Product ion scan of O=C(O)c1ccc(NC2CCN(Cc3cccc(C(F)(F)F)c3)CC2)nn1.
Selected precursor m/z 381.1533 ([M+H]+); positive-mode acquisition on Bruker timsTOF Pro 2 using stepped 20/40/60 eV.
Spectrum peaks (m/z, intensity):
-----
381.154 ... 26 "C18H20F3N4O2+"
337.165 ... 3 "C17H20F3N4+"
242.116 ... 51 "C13H15F3N+"
240.100 ... 9 "C13H13F3N+"
159.042 ... 100 "C8H6F3+"
109.045 ... 7
-----
CCS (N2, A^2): 183.4
